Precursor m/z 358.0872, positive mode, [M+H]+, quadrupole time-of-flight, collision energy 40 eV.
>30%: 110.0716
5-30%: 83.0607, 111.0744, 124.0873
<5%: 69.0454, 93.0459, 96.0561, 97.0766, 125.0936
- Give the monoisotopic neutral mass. 357.0795
- Which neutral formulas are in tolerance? C14H16FN3O5S (+1.3 ppm), C16H13FN5O2P (+2.3 ppm), C15H17FNO6P (+6.1 ppm); 114 CHNOPSFCl formulas within 10 ppm
- Empirical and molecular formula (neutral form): C14H16FN3O5S
- Annotate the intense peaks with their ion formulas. 124.0873 C6H10N3+, 110.0716 C5H8N3+, 83.0607 C4H7N2+
- Give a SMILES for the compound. CCN(c1cnn(C)c1)S(=O)(=O)c1ccc(OCC(=O)O)c(F)c1
